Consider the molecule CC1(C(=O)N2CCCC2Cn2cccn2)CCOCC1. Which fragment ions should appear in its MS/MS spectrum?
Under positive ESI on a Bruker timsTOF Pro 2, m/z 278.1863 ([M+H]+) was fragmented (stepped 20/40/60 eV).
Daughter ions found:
strong (>30%): 210.1494 [C12H20NO2+]
medium (5-30%): 278.1869 [C15H24N3O2+] 99.0811 [C6H11O+] 84.0815 [C5H10N+] 81.0705 [C6H9+]
